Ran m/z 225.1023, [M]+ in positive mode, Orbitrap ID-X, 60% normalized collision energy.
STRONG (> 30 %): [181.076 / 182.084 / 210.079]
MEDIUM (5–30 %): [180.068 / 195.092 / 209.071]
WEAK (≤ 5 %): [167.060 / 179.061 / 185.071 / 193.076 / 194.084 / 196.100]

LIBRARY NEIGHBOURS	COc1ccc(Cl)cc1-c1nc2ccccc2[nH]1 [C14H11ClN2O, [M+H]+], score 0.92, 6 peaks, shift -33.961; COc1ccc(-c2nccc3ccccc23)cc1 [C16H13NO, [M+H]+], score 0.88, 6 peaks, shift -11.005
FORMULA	C14H13N2O+
FRAGMENTS	210.079 C13H10N2O+; 209.071 C13H9N2O+; 182.084 C12H10N2+; 181.076 C12H9N2+; 180.068 C12H8N2+
NEUTRAL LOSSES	CH3 (a methyl radical) to 210.079
CLASS	Organoheterocyclic compounds > Diazanaphthalenes > Benzodiazines
SMILES	COc1cccc2c1nc1ccccc1[n+]2C
NAME	1-methoxy-5-methylphenazin-5-ium
